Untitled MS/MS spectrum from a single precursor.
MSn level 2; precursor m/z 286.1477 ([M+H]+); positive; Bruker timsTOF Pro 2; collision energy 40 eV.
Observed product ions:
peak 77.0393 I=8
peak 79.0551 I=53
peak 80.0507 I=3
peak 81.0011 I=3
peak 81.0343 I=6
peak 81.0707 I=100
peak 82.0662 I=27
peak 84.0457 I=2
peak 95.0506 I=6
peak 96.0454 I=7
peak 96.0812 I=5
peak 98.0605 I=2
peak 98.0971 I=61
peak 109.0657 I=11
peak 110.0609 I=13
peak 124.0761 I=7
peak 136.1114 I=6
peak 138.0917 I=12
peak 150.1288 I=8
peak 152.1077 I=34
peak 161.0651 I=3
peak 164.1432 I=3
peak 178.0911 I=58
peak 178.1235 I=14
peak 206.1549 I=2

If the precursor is [M+H]+, then M = 286.1477 - 1.0073 = 285.1404 Da.
Formula: C14H23NO3S, +2.0 ppm, RDBE 4 (one of 18 candidates at 10 ppm).
Formulas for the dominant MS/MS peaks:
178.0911 C7H16NO2S+, loss of C7H8O
152.1077 C9H14NO+, loss of C5H10O2S
98.0971 C6H12N+, loss of C8H12O3S
81.0707 C6H9+, loss of C8H15NO3S
79.0551 C6H7+, loss of C8H17NO3S
Substructure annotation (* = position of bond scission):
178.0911 *N1CCC(CS(C)(=O)=O)CC1
98.0971 *CC1CCN(*)CC1
81.0707 *C1CC1C1CC1
79.0551 *C1CC1C1CC1
These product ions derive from CS(=O)(=O)CC1CCN(C(=O)C2CC2C2CC2)CC1, molecular formula C14H23NO3S.
